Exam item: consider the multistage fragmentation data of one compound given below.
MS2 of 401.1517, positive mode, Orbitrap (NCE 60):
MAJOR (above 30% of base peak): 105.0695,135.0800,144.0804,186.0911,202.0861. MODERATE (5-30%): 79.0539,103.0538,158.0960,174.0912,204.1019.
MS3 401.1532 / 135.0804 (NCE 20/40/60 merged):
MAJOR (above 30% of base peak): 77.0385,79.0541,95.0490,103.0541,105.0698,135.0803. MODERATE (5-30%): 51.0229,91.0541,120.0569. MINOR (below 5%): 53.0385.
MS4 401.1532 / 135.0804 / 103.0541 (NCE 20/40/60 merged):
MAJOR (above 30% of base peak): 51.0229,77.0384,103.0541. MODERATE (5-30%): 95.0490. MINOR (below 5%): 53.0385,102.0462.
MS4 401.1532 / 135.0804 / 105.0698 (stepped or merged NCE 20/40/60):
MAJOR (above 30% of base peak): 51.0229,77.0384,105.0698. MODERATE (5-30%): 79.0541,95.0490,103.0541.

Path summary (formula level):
C21H25N2O4S+, minus C12H14N2O3S gives C9H11O+, minus CH4O gives C8H7+
C21H25N2O4S+, minus C12H14N2O3S gives C9H11O+, minus CH2O gives C8H9+
Q: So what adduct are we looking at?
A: [M+H]+
Q: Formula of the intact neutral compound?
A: C21H24N2O4S
Q: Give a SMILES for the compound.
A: COc1ccccc1CCNS(=O)(=O)c1cc2c3c(c1)CCC(=O)N3CCC2
